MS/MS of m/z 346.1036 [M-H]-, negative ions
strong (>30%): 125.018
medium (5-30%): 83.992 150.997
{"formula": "C17H18FN3O2S", "smiles": "O=C(NCC1(c2cccc(F)c2)CC1)Nc1nc2c(s1)COCC2", "name": "3-{[1-(3-fluorophenyl)cyclopropyl]methyl}-1-{4H,6H,7H-pyrano[4,3-d][1,3]thiazol-2-yl}urea", "instrument": "Bruker timsTOF Pro 2", "collision_energy": "40 eV", "ccs": "188.2"}
